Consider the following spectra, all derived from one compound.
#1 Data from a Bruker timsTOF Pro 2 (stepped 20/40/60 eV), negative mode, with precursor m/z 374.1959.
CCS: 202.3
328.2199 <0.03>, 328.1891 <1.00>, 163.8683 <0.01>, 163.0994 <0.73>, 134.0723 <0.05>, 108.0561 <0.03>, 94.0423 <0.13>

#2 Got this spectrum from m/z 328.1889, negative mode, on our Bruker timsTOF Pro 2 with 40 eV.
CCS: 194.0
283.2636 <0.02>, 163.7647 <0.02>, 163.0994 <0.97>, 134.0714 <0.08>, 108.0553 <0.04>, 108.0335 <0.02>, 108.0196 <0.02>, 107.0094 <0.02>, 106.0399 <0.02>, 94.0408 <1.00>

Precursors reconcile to 329.1977 from 374.1959 as [M+HCOO]-, 329.1962 from 328.1889 as [M-H]-.
Formula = C16H23N7O
Fragments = from the [M+HCOO]- precursor, 328.1891 C16H22N7O-; 163.0994 C8H11N4-; 134.0723 C7H8N3-; 108.0561 C5H6N3-; 94.0423 C4H4N3-
Smiles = CC(C)(C)n1cc(NC(=O)N2CCN(c3ncccn3)CC2)cn1
